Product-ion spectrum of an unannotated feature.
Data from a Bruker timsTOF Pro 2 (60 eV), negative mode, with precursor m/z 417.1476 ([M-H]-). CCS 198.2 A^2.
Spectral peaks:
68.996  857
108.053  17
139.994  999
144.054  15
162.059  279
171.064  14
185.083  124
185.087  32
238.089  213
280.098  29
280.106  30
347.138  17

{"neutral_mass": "418.1538", "precursor_ion": "C19H24F3N2O3S-", "fragments": "162.059 C6H12NO2S-, 139.994 C6H4O2S-, 68.996 CF3-", "formula": "C19H25F3N2O3S", "rdbe": "7", "groups": "amide; sulfonamide; benzene ring; piperidine; trifluoromethyl", "smiles": "CC1CCCCN1S(=O)(=O)c1ccc(C(=O)NC(C)(C2CC2)C(F)(F)F)cc1", "name": "N-(2-cyclopropyl-1,1,1-trifluoropropan-2-yl)-4-[(2-methylpiperidin-1-yl)sulfonyl]benzamide"}
